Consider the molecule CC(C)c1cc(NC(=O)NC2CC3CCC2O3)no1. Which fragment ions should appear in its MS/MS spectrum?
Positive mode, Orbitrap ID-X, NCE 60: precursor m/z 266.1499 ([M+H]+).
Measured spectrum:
Dominant (> 30 %)	153.0658 [C7H9N2O2+],127.0864 [C6H11N2O+],96.0805 [C6H10N+],79.0539 [C6H7+],72.0805 [C4H10N+],55.0540 [C4H7+]
Intermediate (5–30 %)	114.0912 [C6H12NO+],99.0914 [C5H11N2+],97.0646 [C6H9O+],95.0489 [C6H7O+],85.0393 [C3H5N2O+],82.0649 [C5H8N+],72.0441 [C3H6NO+],70.0648 [C4H8N+],69.9921,69.0696 [C5H9+],68.0492 [C4H6N+],67.0540 [C5H7+],43.0541 [C3H7+],41.0385 [C3H5+]
